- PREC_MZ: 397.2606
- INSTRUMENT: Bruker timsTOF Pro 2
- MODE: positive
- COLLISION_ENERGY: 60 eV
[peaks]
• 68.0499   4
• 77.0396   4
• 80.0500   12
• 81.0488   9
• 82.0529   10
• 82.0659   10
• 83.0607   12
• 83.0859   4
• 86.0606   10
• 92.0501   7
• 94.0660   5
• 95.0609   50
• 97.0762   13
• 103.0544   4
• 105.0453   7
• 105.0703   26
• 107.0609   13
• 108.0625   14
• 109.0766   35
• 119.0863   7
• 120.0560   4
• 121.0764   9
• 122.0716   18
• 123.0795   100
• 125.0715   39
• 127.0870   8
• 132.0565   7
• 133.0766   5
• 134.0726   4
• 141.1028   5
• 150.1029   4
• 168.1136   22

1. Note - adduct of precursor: [M+H]+
2. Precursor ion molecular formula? C23H33N4O2+
3. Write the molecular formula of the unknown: C23H32N4O2
4. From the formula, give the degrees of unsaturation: 10
5. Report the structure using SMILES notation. C1(c2ccc(CCNC(=O)N3CCOC(c4cnn(C)c4)C3)cc2)CCCCC1
